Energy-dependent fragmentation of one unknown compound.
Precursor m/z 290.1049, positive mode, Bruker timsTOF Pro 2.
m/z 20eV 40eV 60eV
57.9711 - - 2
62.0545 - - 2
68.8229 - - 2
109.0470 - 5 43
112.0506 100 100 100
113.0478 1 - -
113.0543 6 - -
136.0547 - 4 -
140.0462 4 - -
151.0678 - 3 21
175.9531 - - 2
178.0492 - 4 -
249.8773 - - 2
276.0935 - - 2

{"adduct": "[M+H]+", "formula": "C13H12FN5O2", "smiles": "Cc1ccc(-c2noc(Cn3ncn(C)c3=O)n2)cc1F"}
